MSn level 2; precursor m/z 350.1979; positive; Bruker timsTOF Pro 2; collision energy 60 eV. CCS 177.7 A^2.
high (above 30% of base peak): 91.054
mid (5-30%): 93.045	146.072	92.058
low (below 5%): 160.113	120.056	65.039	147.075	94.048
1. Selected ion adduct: [M+H]+
2. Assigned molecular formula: C20H23N5O
3. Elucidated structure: N(C(=O)C1CCCN1Cc1ccccc1)C(C)c1nnc2ccccn12
